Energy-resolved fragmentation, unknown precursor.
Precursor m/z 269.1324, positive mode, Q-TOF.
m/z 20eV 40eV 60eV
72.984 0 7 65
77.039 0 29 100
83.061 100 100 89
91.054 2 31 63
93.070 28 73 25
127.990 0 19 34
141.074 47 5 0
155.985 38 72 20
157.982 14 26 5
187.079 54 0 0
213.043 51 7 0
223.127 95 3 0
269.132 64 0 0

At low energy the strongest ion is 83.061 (C4H7N2+), but at high energy 77.039 (C6H5+) outgrows it.
- Adduct: [M+H]+
- Elemental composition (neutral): C13H20N2O2S
- Structure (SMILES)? C1CC(CSC)CCC1(C(=O)O)n1cc(C)cn1
